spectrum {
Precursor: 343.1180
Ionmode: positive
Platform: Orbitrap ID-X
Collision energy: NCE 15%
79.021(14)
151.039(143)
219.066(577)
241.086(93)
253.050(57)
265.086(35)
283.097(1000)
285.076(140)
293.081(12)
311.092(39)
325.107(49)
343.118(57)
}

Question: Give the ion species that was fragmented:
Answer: [M+H-H2O]+
Question: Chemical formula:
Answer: C19H20O7
Question: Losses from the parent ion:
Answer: H2O (water) to 325.107, CH4O (methanol) to 311.092
Question: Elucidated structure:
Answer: C1=CC(O)C2(Oc3cc(C)cc(O)c3C2=O)C(C(=O)OC)C1CC(C)=O
